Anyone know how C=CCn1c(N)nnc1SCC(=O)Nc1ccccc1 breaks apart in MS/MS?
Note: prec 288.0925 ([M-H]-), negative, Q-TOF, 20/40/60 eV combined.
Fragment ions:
abundant, >30%: 92.0512,288.0927,147.0565,154.0317. less abundant, 5-30%: 174.0670,81.0461,195.0333,113.0173,174.0760,172.0514. low abundance, <5%: 81.0484,115.0332,139.0079,169.0593,115.0311.
CCS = 168.1
